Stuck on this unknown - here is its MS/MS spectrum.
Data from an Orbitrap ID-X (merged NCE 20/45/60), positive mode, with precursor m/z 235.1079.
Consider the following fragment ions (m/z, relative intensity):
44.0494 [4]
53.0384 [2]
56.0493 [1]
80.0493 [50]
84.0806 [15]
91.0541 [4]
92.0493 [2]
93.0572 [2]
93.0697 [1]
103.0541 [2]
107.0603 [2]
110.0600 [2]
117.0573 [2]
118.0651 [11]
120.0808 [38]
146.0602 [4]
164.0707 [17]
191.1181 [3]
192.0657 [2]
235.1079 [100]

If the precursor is [M+H]+, then M = 235.1079 - 1.0073 = 234.1006 Da.
We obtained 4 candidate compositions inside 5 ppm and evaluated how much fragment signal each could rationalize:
C12H14N2O3 +0.8 ppm, 100%
C10H16F2N2S +1.7 ppm, 75%
C9H15FN2O4 -4.1 ppm, 47%
Anyone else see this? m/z 164.0707 fits C9H10NO2+ from C12H14N2O3 but nothing from C10H16F2N2S.
Fragments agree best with C12H14N2O3, which has 7 rings plus double bonds and a +0.8 ppm error.
Subformula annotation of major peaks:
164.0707 C9H10NO2+, loss of C3H5NO
146.0602 C9H8NO+, loss of C3H7NO2
120.0808 C8H10N+, loss of C4H5NO3
118.0651 C8H8N+, loss of C4H7NO3
84.0806 C5H10N+, loss of C7H5NO3
80.0493 C5H6N+, loss of C7H9NO3
44.0494 C2H6N+, loss of C10H9NO3
Rough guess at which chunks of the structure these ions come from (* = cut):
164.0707 *CC(C(=O)O)C(*)c1cccnc1
80.0493 *c1cccnc1
Structure: CCN1C(=O)CC(C(=O)O)C1c1cccnc1 (C12H14N2O3).
